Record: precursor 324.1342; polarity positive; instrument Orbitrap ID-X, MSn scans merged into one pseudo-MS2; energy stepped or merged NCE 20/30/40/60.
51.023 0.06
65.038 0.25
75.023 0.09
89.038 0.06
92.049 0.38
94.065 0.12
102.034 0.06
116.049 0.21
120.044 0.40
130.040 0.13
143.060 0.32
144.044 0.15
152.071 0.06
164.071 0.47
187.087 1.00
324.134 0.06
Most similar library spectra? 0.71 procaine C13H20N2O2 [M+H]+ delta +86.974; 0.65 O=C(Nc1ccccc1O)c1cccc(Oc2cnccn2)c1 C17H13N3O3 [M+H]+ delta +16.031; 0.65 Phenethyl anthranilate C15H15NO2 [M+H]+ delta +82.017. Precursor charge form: [M+H]+. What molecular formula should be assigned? C18H17N3O3. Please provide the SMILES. Cc1ccc(C(=O)OCCn2c(C)nc3ccccc3c2=O)cn1. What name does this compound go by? 2-(2-methyl-4-oxo-3(4H)-quinazolinyl)ethyl 6-methylnicotinate.
